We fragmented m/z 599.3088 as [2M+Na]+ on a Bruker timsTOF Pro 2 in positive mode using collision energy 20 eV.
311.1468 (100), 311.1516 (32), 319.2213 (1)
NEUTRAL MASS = 288.1586
FORMULA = C15H20N4O2
